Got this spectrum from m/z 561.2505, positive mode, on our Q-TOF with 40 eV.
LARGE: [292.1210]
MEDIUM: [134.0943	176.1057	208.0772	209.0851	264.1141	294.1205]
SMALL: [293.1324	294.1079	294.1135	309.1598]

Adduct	[2M+Na]+
Formula	C11H19N5OS
Rdbe	5
Name	N-cyclohexyl-N-methyl-2-[(1-methyl-1H-1,2,3,4-tetrazol-5-yl)sulfanyl]acetamide
Smiles	CN(C(=O)CSc1nnnn1C)C1CCCCC1
